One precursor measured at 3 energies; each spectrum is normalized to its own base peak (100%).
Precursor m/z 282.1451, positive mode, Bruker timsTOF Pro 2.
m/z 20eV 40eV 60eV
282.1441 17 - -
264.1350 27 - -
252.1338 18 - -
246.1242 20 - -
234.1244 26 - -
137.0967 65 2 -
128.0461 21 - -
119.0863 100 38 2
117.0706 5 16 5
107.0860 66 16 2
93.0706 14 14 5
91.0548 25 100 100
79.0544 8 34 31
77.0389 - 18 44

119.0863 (C9H11+) rules the low-energy spectrum, and 91.0548 (C7H7+) rules the high-energy one.
1. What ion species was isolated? [M+H]+
2. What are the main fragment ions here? 264.1350 C13H18N3O3+, 252.1338 C12H18N3O3+, 246.1242 C13H16N3O2+, 234.1244 C12H16N3O2+, 137.0967 C9H13O+, 128.0461 C4H6N3O2+, 119.0863 C9H11+, 117.0706 C9H9+
3. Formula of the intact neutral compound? C13H19N3O4
4. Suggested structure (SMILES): Cc1nc(C(=O)NCC2CCC3(CCOCC3)O2)no1
